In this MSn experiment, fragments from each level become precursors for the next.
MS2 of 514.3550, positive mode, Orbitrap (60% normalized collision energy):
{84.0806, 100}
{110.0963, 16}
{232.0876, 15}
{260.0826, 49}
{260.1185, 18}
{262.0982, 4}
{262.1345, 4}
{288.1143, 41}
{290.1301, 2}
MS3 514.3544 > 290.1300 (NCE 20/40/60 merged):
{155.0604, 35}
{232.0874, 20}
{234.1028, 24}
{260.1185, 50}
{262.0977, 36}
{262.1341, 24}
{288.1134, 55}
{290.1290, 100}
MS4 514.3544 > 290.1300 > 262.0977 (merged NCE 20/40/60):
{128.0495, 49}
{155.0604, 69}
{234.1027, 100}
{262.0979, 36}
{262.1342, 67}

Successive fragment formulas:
C32H44N5O+ -(C14H28N2)-> C18H16N3O+ -(C2H4)-> C16H12N3O+
Adduct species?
[M+H]+
Identify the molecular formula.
C32H43N5O
What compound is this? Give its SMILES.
CC(C)CCN(CCC(C)C)C(=O)c1ccc2nc(-c3ccc(C#N)cc3)c(CCCN3CCCC3)n2c1
